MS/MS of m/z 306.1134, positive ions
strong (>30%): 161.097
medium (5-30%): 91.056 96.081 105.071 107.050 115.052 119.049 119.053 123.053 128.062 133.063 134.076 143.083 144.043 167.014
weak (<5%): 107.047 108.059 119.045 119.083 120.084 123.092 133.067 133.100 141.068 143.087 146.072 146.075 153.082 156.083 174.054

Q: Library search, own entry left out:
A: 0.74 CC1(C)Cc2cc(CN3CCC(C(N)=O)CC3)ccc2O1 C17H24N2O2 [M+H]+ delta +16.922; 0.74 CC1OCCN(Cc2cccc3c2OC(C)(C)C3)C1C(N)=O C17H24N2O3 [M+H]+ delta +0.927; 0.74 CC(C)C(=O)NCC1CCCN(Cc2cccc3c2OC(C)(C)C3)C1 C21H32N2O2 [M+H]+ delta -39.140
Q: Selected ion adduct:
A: [M+Na]+
Q: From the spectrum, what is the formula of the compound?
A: C14H21NO3S
Q: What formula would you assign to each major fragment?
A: 161.097 C11H13O+; 119.049 C8H7O+; 107.050 C7H7O+
Q: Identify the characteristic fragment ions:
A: 91.056 = benzyl/tropylium
Q: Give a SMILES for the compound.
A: C1(C)(C)CC(NS(=O)(=O)CCC)c2ccccc2O1
Q: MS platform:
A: Bruker timsTOF Pro 2
Q: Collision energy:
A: 40 eV
Q: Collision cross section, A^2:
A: 168.9
